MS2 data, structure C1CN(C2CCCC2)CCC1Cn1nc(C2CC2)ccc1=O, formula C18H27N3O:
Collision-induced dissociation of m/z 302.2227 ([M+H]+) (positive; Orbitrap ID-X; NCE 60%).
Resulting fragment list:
69.070 10 <C5H9+>, 98.096 100 <C6H12N+>, 137.071 7 <C7H9N2O+>, 166.159 31 <C11H20N+>
